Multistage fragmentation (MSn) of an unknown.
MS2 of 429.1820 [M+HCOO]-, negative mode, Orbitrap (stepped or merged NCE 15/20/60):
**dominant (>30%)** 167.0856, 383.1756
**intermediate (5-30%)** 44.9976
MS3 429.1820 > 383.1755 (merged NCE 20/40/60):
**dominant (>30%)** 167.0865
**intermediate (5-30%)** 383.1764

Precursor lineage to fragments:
C26H25N2O4- -(CH2O2)-> C25H23N2O2-
Empirical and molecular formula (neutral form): C25H24N2O2
Connectivity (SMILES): CC(=O)N1CCCc2cc(NC(=O)Cc3ccc(-c4ccccc4)cc3)ccc21
